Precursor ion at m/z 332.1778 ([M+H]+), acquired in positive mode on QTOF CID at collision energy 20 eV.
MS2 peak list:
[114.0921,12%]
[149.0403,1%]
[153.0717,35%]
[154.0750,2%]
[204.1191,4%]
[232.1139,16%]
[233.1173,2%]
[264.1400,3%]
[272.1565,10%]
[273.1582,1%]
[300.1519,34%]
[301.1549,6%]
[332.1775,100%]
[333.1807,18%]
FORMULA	C18H22FN3O2
FRAGMENTS	300.1519 C17H19FN3O+, 272.1565 C16H19FN3+, 232.1139 C14H15FNO+, 153.0717 C9H10FO+, 114.0921 C6H12NO+
SMILES	COC(C)(C(=O)N1CCC(n2ccnc2)CC1)c1ccccc1F
